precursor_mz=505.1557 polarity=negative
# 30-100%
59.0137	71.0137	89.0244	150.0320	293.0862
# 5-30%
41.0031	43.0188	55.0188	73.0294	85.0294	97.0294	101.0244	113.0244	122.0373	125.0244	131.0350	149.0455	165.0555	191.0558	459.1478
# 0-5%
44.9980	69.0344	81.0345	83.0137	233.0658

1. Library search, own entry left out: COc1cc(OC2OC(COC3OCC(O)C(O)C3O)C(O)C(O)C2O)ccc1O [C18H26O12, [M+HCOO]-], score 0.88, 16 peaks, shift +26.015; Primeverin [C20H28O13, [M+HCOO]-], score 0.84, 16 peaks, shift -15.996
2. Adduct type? [M+HCOO]-
3. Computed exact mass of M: 460.1581
4. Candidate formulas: C18H24N10OS2 (-0.2 ppm), C20H28O12 (-1.3 ppm), C18H34Cl2N2O5S (+2.1 ppm), C20H25ClN8OS (+3.1 ppm), C24H28O7S (+4.2 ppm); 145 CHNOPSFCl formulas within 5 ppm
5. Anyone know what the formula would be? C20H28O12
6. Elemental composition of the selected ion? C21H29O14-
7. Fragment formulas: 165.0555 C9H9O3-; 150.0320 C8H6O3-; 89.0244 C3H5O3-; 71.0137 C3H3O2-; 59.0137 C2H3O2-
8. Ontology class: Organic oxygen compounds > Organooxygen compounds > Carbohydrates and carbohydrate conjugates
9. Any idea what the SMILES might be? COc1cc(C(C)=O)ccc1OC1OC(COC2OCC(O)C(O)C2O)C(O)C(O)C1O
10. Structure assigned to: Neolloydosin
11. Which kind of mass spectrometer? Orbitrap ID-X, MSn scans merged into one pseudo-MS2
12. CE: NCE 15/20/40/60 merged
